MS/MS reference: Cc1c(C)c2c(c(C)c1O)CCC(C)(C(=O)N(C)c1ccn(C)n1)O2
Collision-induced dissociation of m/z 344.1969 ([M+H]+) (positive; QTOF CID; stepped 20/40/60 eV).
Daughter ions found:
112.088 [0.23] [C5H10N3+] 152.119 [0.10] [C8H14N3+] 165.092 [0.23] [C10H13O2+] 180.114 [0.20] [C9H14N3O+] 190.099 [0.12] [C10H12N3O+] 205.123 [1.00] [C13H17O2+] 344.198 [0.08] [C19H26N3O3+]
CCS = 184.4
